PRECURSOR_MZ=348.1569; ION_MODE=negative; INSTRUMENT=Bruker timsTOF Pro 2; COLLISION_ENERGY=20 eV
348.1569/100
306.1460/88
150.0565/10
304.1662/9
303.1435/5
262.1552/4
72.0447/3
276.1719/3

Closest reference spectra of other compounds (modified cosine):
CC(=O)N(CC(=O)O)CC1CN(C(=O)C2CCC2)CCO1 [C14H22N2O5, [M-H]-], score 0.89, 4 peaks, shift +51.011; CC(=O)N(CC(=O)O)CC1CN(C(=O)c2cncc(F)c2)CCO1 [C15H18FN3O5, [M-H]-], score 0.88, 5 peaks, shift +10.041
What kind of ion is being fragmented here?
[M-H]-
What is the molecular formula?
C17H23N3O5
Identify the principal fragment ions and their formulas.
306.1460 C15H20N3O4-; 304.1662 C16H22N3O3-; 262.1552 C14H20N3O2-; 150.0565 C8H8NO2-
What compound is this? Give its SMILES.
CCc1ccnc(C(=O)N2CCOC(CN(CC(=O)O)C(C)=O)C2)c1
